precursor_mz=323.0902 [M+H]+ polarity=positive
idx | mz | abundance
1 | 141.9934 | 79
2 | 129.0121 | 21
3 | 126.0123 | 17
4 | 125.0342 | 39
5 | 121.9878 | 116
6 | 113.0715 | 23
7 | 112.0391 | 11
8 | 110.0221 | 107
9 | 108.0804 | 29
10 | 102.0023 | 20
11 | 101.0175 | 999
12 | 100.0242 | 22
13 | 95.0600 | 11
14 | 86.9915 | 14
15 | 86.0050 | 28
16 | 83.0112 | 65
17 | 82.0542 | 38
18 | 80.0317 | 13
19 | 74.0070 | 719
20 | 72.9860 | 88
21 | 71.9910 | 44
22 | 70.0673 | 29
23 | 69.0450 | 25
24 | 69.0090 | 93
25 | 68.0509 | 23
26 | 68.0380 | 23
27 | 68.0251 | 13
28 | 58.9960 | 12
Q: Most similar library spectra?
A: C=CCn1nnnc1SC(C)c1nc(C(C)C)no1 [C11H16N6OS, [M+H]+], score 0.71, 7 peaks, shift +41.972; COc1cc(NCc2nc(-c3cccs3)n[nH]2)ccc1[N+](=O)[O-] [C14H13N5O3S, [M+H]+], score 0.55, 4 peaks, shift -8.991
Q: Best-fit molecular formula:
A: C10H13F3N6OS
Q: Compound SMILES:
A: CC(C)c1noc(C(C)Sc2nnnn2CC(F)(F)F)n1
Q: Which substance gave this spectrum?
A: 5-({1-[3-(propan-2-yl)-1,2,4-oxadiazol-5-yl]ethyl}sulfanyl)-1-(2,2,2-trifluoroethyl)-1H-1,2,3,4-tetrazole
Q: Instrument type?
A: Bruker timsTOF Pro 2
Q: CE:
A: 60 eV
Q: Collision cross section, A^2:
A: 163.8
